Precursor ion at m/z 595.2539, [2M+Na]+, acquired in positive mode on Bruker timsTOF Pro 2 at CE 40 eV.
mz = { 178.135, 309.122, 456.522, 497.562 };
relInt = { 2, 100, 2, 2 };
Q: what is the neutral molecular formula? C16H18N2O3. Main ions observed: 309.122 C16H18N2NaO3+. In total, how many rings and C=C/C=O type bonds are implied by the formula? 9.
